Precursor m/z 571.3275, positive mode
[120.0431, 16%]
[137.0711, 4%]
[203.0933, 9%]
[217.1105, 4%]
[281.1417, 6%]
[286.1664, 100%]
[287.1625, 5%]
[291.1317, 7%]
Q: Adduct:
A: [2M+H]+
Q: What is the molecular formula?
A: C15H19N5O
Q: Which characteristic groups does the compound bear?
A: amide, pyridine, piperidine
Q: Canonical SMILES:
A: n1cc(C(=O)N2CCCCC2c2n[nH]c(C)n2)ccc1C
Q: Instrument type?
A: Bruker timsTOF Pro 2
Q: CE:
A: stepped 20/40/60 eV
Q: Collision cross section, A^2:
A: 235.4
